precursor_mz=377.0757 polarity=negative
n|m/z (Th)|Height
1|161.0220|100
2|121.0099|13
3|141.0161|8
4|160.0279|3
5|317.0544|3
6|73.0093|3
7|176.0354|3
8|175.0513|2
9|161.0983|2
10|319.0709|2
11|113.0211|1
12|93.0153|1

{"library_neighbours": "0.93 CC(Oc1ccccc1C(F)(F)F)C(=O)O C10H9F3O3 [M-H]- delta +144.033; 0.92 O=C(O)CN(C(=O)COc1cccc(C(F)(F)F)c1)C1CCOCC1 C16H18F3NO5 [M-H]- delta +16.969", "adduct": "[M-H]-", "candidate_formulas": "C18H13F3N2O4 (+0.6 ppm), C18H17Cl2FN4 (+4.1 ppm), C13H22ClF2O6P (+5.1 ppm), C10H14F4N4O7 (+8.2 ppm); 167 CHNOPSFCl formulas within 10 ppm", "formula": "C18H13F3N2O4", "rdbe": "12", "smiles": "CN1C(=O)c2ccc(NC(=O)COc3cccc(C(F)(F)F)c3)cc2C1=O", "instrument": "Bruker timsTOF Pro 2", "collision_energy": "60 eV", "ccs": "187.7"}
